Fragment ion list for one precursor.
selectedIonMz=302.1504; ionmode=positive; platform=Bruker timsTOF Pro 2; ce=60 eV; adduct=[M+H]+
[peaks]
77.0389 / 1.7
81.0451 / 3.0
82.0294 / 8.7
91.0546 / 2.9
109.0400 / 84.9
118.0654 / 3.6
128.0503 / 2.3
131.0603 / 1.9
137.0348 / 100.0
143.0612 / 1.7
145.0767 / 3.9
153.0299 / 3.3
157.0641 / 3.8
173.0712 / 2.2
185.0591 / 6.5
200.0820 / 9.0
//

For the [M+H]+ case the neutral comes to 302.1504 - 1.0073 = 301.1431 Da.
With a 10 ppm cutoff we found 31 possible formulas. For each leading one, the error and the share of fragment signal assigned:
C16H19N3O3 +1.6 ppm, 100%
C10H20N7O2P +5.0 ppm, 96%
C9H16FN9O2 +6.7 ppm, 97%
Going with C16H19N3O3 here - most fragments fit it, +1.6 ppm off, RDBE 9.
So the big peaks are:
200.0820 C11H10N3O+, loss of C5H10O2
157.0641 C11H9O+, loss of C5H11N3O2
153.0299 C6H5N2O3+, loss of C10H15N
137.0348 C6H5N2O2+, loss of C10H15NO
109.0400 C5H5N2O+, loss of C11H15NO2
Substructure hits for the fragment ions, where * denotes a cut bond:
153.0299 *C(=O)c1c(C(=O)O)cnn1C
137.0348 *C(=O)c1cnn(C)c1C(*)=O
All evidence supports C16H19N3O3 with the connectivity Cn1ncc(C(=O)O)c1C(=O)N1CC2C3C=CC(C3)C2(C)C1.
